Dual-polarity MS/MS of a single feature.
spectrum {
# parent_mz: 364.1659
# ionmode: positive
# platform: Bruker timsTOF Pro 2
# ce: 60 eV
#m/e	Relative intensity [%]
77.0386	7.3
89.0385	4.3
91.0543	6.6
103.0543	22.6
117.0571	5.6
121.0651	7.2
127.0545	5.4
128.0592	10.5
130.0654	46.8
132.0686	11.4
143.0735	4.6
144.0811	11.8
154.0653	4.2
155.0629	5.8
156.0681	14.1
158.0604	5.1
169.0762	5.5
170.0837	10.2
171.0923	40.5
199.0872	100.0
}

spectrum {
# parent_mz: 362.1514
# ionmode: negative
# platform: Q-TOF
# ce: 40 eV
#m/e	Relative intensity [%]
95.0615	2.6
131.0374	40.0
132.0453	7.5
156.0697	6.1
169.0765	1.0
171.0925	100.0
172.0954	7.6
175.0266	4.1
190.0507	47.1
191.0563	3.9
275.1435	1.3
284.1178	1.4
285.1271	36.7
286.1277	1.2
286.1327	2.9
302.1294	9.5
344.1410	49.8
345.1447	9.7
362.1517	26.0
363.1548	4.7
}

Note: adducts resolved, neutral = 363.1586 from 364.1659 as [M+H]+, 363.1587 from 362.1514 as [M-H]-.
Top-ranked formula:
C21H21N3O3
Which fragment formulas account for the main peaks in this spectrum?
from the [M+H]+ precursor, 199.0872 C12H11N2O+; 171.0923 C11H11N2+; 170.0837 C11H10N2+; 156.0681 C10H8N2+; 103.0543 C8H7+
Top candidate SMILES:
COC(=O)c1ccc(C)c(NC(=O)c2ccc(-n3nc(C)cc3C)cc2)c1
